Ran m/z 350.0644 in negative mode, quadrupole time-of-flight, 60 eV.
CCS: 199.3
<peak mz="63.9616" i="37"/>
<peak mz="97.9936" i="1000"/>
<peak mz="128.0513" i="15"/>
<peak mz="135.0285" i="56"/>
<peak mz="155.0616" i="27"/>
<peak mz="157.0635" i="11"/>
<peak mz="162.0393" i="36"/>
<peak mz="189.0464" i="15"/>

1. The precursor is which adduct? [M-H]-
2. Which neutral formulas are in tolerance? C11H20ClF2NO5S (-0.6 ppm), C12H18NO9P (-0.7 ppm), C15H17N3O3S2 (+1.5 ppm), C10H18ClN7OS2 (+4.0 ppm); 107 CHNOPSFCl formulas within 10 ppm
3. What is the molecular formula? C15H17N3O3S2
4. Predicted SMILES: O=C(Nc1ncc(Cc2ccccc2)s1)N1CCS(=O)(=O)CC1
